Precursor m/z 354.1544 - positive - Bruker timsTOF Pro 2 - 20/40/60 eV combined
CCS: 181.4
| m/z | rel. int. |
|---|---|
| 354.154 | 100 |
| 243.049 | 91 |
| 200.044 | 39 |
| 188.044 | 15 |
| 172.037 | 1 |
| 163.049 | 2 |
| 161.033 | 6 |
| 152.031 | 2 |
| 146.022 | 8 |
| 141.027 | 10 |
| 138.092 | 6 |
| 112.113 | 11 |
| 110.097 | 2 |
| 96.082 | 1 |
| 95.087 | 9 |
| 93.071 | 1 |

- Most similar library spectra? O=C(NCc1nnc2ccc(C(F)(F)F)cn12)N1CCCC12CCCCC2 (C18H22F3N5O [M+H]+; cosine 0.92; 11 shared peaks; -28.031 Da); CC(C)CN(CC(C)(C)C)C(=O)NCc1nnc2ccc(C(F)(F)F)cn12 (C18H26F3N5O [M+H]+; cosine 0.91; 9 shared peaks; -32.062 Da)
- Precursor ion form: [M+H]+
- Which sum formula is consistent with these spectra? C16H18F3N5O
- Annotate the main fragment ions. 243.049 C9H6F3N4O+, 200.044 C8H5F3N3+, 188.044 C7H5F3N3+, 112.113 C7H14N+, 95.087 C7H11+
- Canonical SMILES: O=C(NCc1nnc2ccc(C(F)(F)F)cn12)N1CCCC2(CC2)C1
